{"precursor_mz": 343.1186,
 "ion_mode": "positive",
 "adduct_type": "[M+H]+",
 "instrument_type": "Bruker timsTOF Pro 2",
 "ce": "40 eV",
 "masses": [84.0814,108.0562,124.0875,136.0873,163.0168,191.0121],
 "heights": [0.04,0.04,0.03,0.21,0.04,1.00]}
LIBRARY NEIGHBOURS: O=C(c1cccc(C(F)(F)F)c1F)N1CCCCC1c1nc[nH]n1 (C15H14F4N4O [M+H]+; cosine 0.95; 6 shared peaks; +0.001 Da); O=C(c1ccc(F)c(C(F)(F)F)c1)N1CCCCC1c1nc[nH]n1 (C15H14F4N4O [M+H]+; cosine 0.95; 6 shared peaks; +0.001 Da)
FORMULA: C15H14F4N4O
DIAGNOSTIC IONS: 84.0814 = tetrahydropyridinium (piperidine type)
SMILES: C(=O)(c1cc(C(F)(F)F)ccc1F)N1CCCCC1c1nc[nH]n1
